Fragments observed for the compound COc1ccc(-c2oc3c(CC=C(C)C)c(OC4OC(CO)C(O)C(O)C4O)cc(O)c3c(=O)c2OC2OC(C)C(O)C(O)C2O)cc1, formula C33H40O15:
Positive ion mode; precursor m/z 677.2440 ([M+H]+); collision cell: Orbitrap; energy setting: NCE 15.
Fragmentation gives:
{531.1852, 61} = C27H31O11+
{369.1331, 100} = C21H21O6+
{313.0702, 13}
{147.0647, 12} = C6H11O4+
{129.0541, 57} = C6H9O3+
{85.0279, 85} = C4H5O2+
{71.0487, 45} = C4H7O+
